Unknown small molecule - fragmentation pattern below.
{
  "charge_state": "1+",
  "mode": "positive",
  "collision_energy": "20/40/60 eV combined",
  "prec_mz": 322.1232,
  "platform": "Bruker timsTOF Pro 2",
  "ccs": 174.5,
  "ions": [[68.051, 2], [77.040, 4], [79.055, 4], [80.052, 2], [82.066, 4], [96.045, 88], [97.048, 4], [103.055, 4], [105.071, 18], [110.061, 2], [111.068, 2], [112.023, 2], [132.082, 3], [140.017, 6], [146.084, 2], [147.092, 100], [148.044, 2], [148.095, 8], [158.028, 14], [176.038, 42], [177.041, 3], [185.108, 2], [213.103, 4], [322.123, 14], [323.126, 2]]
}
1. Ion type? [M+H]+
2. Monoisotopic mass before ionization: 321.1147
3. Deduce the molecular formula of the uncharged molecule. C15H19N3O3S
4. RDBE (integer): 8
5. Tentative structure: Cc1cc(C)cc(-c2noc(CC3CNCCS3(=O)=O)n2)c1
